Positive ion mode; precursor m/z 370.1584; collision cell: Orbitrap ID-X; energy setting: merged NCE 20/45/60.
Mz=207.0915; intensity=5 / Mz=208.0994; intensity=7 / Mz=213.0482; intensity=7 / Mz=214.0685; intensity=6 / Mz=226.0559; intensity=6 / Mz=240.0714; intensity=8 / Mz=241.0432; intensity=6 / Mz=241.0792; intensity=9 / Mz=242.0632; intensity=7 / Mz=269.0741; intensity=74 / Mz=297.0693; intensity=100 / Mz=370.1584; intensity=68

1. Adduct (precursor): [M+H]+
2. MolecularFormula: C20H23N3O2S
3. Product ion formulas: 297.0693 C16H13N2O2S+; 269.0741 C15H13N2OS+; 241.0792 C14H13N2S+; 240.0714 C14H12N2S+; 213.0482 C12H9N2S+
4. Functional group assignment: amide, pyridine, furan, thiophene
5. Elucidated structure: c1coc(-c2nc3sc(C(=O)N(CC)CC)c(N)c3c3c2CCCC3)c1
